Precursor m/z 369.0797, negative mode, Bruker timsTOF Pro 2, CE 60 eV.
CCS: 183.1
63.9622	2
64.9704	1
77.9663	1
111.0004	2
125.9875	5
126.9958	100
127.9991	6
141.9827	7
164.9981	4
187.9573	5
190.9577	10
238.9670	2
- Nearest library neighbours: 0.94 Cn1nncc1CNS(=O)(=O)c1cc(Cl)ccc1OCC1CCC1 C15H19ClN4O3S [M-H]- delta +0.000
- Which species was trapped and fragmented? [M-H]-
- Proposed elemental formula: C15H19ClN4O3S
- Assign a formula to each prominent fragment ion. 190.9577 C6H4ClO3S-, 187.9573 C6H3ClNO2S-, 126.9958 C6H4ClO-
- Structure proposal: C(CC1CC1)Oc1ccc(Cl)cc1S(=O)(=O)NCc1cnnn1C
- Compound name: 5-chloro-2-(2-cyclopropylethoxy)-N-[(1-methyl-1H-1,2,3-triazol-5-yl)methyl]benzene-1-sulfonamide
